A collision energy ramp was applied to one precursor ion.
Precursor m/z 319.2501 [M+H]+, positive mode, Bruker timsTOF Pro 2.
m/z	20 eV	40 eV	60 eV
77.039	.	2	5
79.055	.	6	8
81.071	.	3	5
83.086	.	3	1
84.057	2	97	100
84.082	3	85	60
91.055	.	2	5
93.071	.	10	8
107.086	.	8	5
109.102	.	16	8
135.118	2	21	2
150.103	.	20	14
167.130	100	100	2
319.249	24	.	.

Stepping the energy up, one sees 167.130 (C8H15N4+) lose its lead to 84.057 (C3H6N3+).
{"formula": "C18H30N4O", "smiles": "Cc1nc(C2CCCCN2C(=O)CC(C)C2CCCCC2)n[nH]1"}
